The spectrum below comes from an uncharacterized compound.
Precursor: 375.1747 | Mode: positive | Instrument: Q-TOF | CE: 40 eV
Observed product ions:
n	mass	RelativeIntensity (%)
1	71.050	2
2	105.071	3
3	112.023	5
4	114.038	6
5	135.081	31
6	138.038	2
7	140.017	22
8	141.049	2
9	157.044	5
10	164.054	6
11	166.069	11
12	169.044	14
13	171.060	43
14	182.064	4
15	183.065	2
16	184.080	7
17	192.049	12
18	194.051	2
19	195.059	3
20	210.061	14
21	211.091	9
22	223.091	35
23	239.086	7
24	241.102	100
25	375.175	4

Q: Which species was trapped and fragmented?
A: [M+H]+
Q: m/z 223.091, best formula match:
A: C11H15N2OS+
Q: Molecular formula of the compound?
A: C20H26N2O3S
Q: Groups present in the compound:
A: amide, methoxy, benzene ring, thiazole
Q: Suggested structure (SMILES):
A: COc1ccc(C(C)N(C)C(=O)c2sc(C3CCCOC3)nc2C)cc1
Q: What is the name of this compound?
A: N-[1-(4-methoxyphenyl)ethyl]-N,4-dimethyl-2-(oxan-3-yl)-1,3-thiazole-5-carboxamide
